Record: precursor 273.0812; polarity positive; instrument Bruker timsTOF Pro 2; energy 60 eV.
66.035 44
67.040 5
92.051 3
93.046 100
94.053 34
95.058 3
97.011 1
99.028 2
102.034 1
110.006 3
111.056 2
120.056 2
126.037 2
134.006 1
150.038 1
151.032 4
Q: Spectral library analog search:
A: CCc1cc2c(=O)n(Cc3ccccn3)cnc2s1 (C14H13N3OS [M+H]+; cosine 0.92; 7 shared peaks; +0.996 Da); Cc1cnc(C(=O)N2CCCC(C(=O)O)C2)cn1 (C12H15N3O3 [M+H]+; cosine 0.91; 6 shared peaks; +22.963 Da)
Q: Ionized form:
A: [M+H]+
Q: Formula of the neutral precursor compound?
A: C13H12N4OS
Q: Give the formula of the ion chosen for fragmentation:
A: C13H13N4OS+
Q: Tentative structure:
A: Cc1cnc(C(=O)Nc2sc(C)c(C)c2C#N)cn1
